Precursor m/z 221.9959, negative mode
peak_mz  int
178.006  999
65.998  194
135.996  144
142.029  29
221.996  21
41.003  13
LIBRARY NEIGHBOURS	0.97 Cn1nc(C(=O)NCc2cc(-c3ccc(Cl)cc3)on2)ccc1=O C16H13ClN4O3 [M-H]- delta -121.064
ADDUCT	[M-H]-
CANDIDATE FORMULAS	C10H6ClNO3 (-2.0 ppm), C6H4F3N3OS (+2.1 ppm), C5H3F2N3O5 (-4.0 ppm); 7 CHNOPSFCl formulas within 5 ppm
FORMULA	C10H6ClNO3
FRAGMENTS	178.006 C9H5ClNO-, 65.998 C3NO-
RDBE	8
GROUPS	carboxylic acid; benzene ring; aryl chloride
NAME	5-(4-chlorophenyl)-1,2-oxazole-4-carboxylic acid
SMILES	O=C(O)c1cnoc1-c1ccc(Cl)cc1
INSTRUMENT	Orbitrap ID-X
COLLISION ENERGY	NCE 15/20/60 merged
